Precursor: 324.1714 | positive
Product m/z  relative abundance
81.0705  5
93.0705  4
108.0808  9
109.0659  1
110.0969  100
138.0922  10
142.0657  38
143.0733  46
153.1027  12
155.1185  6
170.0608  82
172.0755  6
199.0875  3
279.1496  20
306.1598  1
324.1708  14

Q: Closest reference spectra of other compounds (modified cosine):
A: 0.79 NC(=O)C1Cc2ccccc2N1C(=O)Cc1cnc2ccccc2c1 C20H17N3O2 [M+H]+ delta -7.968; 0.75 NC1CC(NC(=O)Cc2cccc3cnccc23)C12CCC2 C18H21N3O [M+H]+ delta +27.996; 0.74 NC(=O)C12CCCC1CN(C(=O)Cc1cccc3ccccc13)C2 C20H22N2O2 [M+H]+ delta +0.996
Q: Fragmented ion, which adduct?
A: [M+H]+
Q: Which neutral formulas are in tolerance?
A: C19H21N3O2 (+2.3 ppm), C11H22F5N3O2 (+2.8 ppm), C18H26ClNO2 (-3.4 ppm), C15H27ClFNO3 (-6.9 ppm), C12H26FN5S2 (+8.5 ppm); 28 CHNOPSFCl formulas within 10 ppm
Q: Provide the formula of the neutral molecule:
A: C19H21N3O2
Q: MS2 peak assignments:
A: 170.0608 C11H8NO+, 143.0733 C10H9N+, 110.0969 C7H12N+
Q: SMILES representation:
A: NC(=O)C12CCCC1CN(C(=O)Cc1cccc3ncccc13)C2
Q: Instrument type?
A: Bruker timsTOF Pro 2
Q: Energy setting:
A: 40 eV
Q: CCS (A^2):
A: 176.7
